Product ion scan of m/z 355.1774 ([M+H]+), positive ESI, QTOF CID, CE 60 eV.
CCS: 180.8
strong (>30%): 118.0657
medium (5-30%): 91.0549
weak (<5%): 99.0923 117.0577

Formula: C19H22N4O3
Fragments: 118.0657 C8H8N+, 91.0549 C7H7+
Groups: amide, tertiary amine, benzene ring, piperazine
Smiles: CC(=O)N1c2ccccc2CC1C(=O)N1CCN(Cc2ccon2)CC1
